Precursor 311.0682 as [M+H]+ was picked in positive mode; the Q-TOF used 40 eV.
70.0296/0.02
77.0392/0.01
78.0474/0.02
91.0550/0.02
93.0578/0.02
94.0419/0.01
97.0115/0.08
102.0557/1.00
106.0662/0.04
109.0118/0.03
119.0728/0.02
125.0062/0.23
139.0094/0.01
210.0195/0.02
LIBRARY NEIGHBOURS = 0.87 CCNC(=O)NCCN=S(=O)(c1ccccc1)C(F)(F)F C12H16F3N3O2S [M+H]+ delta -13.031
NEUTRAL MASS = 310.0599
FORMULA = C11H13F3N2O3S
RDBE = 5
SMILES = COC(=O)NCCN=S(=O)(c1ccccc1)C(F)(F)F
NAME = methyl N-(2-{[oxo(phenyl)(trifluoromethyl)-lambda6-sulfanylidene]amino}ethyl)carbamate
